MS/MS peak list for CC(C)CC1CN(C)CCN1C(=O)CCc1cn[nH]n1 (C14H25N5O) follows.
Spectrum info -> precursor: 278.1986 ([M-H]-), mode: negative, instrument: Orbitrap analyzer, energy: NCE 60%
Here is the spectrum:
Tall [> 30 %]: 41.003,94.029,122.036
Medium [5–30 %]: 41.998,68.025,81.033
